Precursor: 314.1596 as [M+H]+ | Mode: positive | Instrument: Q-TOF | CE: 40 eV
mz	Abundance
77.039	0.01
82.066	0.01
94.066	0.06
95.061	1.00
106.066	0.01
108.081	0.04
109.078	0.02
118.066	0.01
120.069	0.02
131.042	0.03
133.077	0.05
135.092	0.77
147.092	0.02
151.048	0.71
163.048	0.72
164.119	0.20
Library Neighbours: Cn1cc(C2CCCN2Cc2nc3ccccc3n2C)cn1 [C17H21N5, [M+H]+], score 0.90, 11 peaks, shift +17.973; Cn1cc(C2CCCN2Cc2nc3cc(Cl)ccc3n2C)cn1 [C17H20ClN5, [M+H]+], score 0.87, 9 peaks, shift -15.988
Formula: C14H18F3N5
Fragments: 164.119 C9H14N3+; 163.048 C6H6F3N2+; 151.048 C5H6F3N2+; 135.092 C8H11N2+; 95.061 C5H7N2+
Smiles: c1(C2CCCN2Cc2nccn2CC(F)(F)F)cnn(C)c1
